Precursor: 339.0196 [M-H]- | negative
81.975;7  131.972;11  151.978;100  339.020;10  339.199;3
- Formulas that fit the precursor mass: C7H16Cl2FN4O4P (-0.4 ppm), C10H11F3N4O2S2 (-2.0 ppm), C8H5F5N8S (-2.7 ppm), C11H12F3N2O3PS (+3.1 ppm), C10H9ClN8O2S (+3.3 ppm); 66 CHNOPSFCl formulas within 5 ppm
- Molecular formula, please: C10H11F3N4O2S2
- What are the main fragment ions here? 151.978 C4HF3NS-; 131.972 C4F2NS-; 81.975 C3NS-
- List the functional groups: sulfonamide; pyrazole; thiazole; trifluoromethyl
- Which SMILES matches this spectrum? C(F)(F)(F)c1csc(CNS(=O)(=O)c2c(C)cnn2C)n1
- Instrument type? Orbitrap ID-X
- Energy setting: 30% (normalized)
